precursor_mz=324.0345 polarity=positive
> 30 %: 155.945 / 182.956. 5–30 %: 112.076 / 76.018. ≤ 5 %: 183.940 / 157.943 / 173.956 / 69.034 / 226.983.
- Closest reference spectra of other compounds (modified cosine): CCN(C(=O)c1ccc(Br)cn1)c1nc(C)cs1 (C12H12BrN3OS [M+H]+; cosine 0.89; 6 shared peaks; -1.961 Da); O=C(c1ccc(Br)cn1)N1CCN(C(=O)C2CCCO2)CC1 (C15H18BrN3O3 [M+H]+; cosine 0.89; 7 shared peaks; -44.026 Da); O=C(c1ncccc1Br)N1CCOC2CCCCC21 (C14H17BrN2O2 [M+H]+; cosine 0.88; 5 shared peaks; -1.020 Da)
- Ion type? [M+H]+
- Which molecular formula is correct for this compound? C13H14BrN3O2
- What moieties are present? amide, pyridine, aryl bromide
- Translate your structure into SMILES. O=C(c1ncccc1Br)N1CCN(C(=O)C2CC2)C1
- Instrument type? Bruker timsTOF Pro 2
- Collision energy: 60 eV
- CCS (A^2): 158.7
